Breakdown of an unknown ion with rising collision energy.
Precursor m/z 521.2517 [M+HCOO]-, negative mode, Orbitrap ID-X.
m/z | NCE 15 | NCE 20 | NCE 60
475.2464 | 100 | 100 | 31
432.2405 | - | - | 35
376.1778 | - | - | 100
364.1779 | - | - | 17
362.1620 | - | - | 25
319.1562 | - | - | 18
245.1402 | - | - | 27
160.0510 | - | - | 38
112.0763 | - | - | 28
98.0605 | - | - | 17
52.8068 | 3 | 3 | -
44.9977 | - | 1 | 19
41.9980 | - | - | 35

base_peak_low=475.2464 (C26H31N6O3-); base_peak_high=376.1778 (C21H22N5O2-)
Formula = C26H32N6O3
Smiles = NC(=O)C1CCCN(c2ccc(C(=O)Nc3ccc(N4CCN(C(=O)C5CC5)CC4)nc3)cc2)C1
